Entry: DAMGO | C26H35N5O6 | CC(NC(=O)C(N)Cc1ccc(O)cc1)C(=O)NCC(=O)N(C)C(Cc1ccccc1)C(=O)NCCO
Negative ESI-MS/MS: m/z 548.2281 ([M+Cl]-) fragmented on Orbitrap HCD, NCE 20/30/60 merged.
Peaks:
512.2494[999]
308.1237[570]
502.2239[355]
321.1552[299]
158.0935[278] (C6H12N3O2-)
290.1132[112]
178.0868[89]
548.2295[86]
74.0246[83]
215.1145[80] (C8H15N4O3-)
251.1026[57]
127.0513[53] (C5H7N2O2-)
101.0720[50] (C4H9N2O-)
179.0825[48] (C9H11N2O2-)
235.1078[47]
87.0563[45] (C3H7N2O-)
278.1496[39]
73.0405[35] (C2H5N2O-)
99.0563[31] (C4H7N2O-)
451.1977[29] (C24H27N4O5-)
